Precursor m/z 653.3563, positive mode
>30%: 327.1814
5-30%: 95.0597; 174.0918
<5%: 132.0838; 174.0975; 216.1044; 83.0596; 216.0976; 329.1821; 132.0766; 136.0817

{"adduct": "[2M+H]+", "neutral_mass": "326.1743", "formula": "C18H22N4O2", "smiles": "CC(=O)N1CCc2ccccc2C1CC(=O)NCc1cncn1C", "instrument": "Bruker timsTOF Pro 2", "collision_energy": "20/40/60 eV combined", "ccs": "250.5"}
